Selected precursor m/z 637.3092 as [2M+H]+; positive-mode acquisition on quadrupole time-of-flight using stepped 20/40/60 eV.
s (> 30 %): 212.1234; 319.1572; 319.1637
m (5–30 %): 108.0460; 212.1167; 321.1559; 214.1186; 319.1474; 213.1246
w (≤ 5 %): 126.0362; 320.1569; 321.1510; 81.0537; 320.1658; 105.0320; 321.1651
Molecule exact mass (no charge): 318.1514
Which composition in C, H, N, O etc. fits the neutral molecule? C16H22N4OS
Annotated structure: CCc1nc(CN2CCN(C(=O)c3c[nH]cc3C)CC2)cs1
